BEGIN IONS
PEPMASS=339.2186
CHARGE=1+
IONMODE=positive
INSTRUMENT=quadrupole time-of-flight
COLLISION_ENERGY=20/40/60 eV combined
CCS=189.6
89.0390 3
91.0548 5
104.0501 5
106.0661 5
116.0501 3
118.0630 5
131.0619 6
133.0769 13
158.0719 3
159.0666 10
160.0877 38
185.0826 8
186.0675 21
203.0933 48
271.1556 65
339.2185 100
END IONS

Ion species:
[M+H]+
Formula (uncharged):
C20H26N4O
SMILES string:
Cc1cc(C(=O)N(C2CCCC2)C2CCCC2)ccc1-n1cncn1
